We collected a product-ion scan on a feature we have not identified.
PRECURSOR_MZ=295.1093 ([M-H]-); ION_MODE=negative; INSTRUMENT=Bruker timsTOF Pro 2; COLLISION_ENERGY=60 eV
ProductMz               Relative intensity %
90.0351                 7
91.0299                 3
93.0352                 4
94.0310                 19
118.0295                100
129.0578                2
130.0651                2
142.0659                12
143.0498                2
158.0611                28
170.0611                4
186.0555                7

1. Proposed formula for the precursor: C17H15N2O3-
2. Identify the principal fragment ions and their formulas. 186.0555 C11H8NO2-; 170.0611 C11H8NO-; 158.0611 C10H8NO-; 142.0659 C10H8N-; 94.0310 C5H4NO-; 93.0352 C6H5O-; 90.0351 C6H4N-
3. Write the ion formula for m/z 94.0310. C5H4NO-
4. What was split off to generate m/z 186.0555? C6H7NO
5. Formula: C17H16N2O3
6. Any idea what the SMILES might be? COc1ccccc1C(NC(=O)c1ccc[nH]1)c1ccco1
